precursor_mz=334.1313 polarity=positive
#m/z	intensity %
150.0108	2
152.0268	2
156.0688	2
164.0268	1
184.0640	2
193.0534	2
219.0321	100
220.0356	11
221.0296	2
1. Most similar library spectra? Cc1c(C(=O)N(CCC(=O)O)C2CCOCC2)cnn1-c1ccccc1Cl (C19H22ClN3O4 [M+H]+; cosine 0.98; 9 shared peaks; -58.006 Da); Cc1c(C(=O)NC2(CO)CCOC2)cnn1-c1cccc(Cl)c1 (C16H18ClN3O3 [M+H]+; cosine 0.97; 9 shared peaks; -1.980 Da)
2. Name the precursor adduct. [M+H]+
3. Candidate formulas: C9H24ClN5O4S (+0.8 ppm), C17H20ClN3O2 (-1.1 ppm), C12H17F2N5O4 (-2.5 ppm), C14H21ClFN3O3 (-4.6 ppm), C15H16F5N3 (-7.2 ppm); 57 CHNOPSFCl formulas within 10 ppm
4. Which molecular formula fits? C17H20ClN3O2
5. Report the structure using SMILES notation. Cc1c(C(=O)NCC2CCCOC2)cnn1-c1cccc(Cl)c1
6. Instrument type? Bruker timsTOF Pro 2
7. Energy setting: 40 eV
8. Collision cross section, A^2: 184.6
